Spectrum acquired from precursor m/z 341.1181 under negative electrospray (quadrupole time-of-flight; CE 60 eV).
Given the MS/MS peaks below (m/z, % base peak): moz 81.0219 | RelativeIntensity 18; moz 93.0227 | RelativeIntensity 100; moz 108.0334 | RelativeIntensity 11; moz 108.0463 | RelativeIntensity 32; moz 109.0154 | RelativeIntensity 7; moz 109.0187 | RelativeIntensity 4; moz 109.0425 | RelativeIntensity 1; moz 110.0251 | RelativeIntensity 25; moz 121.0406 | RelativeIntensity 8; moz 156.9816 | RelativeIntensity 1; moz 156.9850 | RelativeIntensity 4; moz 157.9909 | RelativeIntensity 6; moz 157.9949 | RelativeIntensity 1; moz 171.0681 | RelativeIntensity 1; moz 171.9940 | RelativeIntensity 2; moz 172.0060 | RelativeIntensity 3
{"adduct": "[M-H]-", "neutral_mass": "342.1249", "formula": "C15H22N2O5S", "fragments": "172.0060 C6H6NO3S-; 157.9909 C5H4NO3S-; 109.0187 C2H7NO2S-; 108.0463 C6H6NO-; 93.0227 C5H3NO-", "groups": "carboxylic acid, methoxy, sulfonamide, pyridine, piperidine", "smiles": "COc1cncc(S(=O)(=O)N2CCCCC2CCCC(=O)O)c1"}
